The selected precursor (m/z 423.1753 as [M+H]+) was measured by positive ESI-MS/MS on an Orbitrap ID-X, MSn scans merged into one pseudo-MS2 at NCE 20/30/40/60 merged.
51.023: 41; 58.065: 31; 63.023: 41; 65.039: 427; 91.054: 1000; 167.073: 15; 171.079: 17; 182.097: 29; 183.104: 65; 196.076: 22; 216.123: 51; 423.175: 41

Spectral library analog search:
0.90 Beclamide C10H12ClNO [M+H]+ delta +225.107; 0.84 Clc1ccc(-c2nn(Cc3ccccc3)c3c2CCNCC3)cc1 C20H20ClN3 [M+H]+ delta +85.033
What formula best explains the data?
C24H26N2O3S
What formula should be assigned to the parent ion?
C24H27N2O3S+
Fingerprint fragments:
91.054 = benzyl/tropylium
Identify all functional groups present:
amide; aniline nitrogen; sulfonamide; benzene ring
Annotated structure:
CCCCN(Cc1ccccc1)C(=O)c1ccc(S(=O)(=O)Nc2ccccc2)cc1
